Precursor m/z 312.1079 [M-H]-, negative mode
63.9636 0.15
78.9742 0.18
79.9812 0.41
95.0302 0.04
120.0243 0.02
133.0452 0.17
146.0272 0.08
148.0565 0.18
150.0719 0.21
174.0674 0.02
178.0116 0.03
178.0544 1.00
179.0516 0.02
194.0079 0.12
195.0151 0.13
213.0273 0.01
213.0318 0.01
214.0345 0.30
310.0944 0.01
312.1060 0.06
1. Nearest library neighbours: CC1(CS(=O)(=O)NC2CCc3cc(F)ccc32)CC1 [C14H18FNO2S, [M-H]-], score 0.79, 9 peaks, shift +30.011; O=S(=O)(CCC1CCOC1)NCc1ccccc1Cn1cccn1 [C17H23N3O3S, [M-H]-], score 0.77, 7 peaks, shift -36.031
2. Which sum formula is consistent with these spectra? C15H20FNO3S
3. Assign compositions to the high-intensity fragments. 214.0345 C9H9FNO2S-; 178.0544 C6H12NO3S-; 79.9812 H2NO2S-
4. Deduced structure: COCC1(S(=O)(=O)NC2CCc3cc(F)ccc32)CCC1
5. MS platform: Bruker timsTOF Pro 2
6. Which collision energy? 40 eV
7. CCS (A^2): 171.6
